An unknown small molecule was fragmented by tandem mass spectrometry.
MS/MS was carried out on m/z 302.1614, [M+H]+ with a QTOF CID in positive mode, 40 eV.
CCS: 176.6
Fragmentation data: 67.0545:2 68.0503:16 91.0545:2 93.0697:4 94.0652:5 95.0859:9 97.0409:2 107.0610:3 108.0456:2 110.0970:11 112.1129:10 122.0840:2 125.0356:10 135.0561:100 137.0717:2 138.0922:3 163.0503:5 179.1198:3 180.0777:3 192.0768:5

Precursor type [M+H]+; M(neutral) = 302.1614 - 1.0073 = 301.1541 Da.
Considering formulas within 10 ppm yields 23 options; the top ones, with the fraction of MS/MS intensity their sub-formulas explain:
C15H19N5O2 +0.8 ppm, 100%
C12H20FN5O3 -3.0 ppm, 95%
C10H20ClN9 +3.7 ppm, 92%
C13H24N3O3P -4.7 ppm, 95%
C7H24ClN9S -7.5 ppm, 60%
Preferred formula C15H19N5O2 -- +0.8 ppm, RDBE 9, strongest fragment support.
Reading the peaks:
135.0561 C7H7N2O+, loss of C8H13N3O
125.0356 C5H5N2O2+, loss of C10H15N3
112.1129 C7H14N+, loss of C8H6N4O2
110.0970 C7H12N+, loss of C8H8N4O2
68.0503 C4H6N+, loss of C11H14N4O2
Annotated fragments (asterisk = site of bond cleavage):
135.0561 *c1cc(=O)[nH]c(C2CC2)n1
125.0356 *C(=O)c1cc(=O)[nH]c(*)n1
Annotation: CC1(C2CCN(C(=O)c3cc(=O)[nH]c(C4CC4)n3)CC2)N=N1, C15H19N5O2
